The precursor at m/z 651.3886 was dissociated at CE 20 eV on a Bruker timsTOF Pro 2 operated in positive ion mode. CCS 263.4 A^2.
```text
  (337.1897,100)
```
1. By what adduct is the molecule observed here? [2M+Na]+
2. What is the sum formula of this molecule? C19H26N2O2
3. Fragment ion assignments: 337.1897 C19H26N2NaO2+
